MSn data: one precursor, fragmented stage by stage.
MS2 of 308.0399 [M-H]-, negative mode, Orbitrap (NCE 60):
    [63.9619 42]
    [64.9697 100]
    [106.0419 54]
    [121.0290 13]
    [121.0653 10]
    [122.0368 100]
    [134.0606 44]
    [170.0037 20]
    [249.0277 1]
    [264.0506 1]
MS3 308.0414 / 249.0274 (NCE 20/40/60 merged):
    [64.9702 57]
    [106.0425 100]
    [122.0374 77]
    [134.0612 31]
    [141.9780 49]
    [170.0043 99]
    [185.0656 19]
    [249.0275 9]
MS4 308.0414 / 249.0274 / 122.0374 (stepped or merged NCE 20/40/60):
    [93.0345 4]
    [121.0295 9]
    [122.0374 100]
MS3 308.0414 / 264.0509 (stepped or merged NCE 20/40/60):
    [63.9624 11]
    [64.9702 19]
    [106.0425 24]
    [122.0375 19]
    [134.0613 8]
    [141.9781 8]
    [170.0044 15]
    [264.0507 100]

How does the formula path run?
C11H12F2NO5S-, minus C2H3O2 gives C9H9F2NO3S-, minus C2H3F2NOS gives C7H6O2-
C11H12F2NO5S-, minus CO2 gives C10H12F2NO3S-
formula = C11H13F2NO5S
smiles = COc1ccc(S(=O)(=O)NCC(F)F)c(CC(=O)O)c1
